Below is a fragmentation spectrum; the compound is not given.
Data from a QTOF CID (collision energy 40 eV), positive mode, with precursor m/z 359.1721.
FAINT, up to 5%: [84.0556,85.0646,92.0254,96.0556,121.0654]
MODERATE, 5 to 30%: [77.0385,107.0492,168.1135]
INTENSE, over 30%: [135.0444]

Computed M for [M+H]+: 359.1721 - 1.0073 = 358.1648
formula_candidates=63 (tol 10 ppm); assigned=C18H22N4O4; error=+2.0 ppm; rdbe=10
Main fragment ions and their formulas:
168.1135 C8H14N3O+, loss of C10H9NO3
135.0444 C8H7O2+, loss of C10H16N4O2; methylenedioxybenzyl or methoxybenzoyl
107.0492 C7H7O+, loss of C11H16N4O3
85.0646 C5H9O+, loss of C13H14N4O3
77.0385 C6H5+, loss of C12H18N4O4; phenyl
Verdict: COc1cccc(C(=O)NCC(=O)Nc2cnn(CC3CCCO3)c2)c1 (formula C18H22N4O4).
